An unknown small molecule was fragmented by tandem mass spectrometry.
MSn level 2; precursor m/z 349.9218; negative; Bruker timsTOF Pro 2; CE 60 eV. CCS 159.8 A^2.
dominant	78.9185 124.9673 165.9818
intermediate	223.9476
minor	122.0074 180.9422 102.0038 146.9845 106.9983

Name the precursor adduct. [M-H]-
State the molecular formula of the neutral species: C10H5BrF3N3OS
Structure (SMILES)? O=C(Nc1nc(C(F)(F)F)cs1)c1cncc(Br)c1
